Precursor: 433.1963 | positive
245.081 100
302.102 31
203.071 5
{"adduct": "[M+H]+", "formula": "C22H28N2O7", "groups": "carboxylic acid; amide; phenol; benzene ring", "name": "EiM07-28458", "smiles": "Cc1c(CCC(=O)NCC(=O)NC(CC(C)C)C(=O)O)c(=O)oc2c(C)c(O)ccc12", "instrument": "Orbitrap ID-X", "collision_energy": "NCE 20%"}
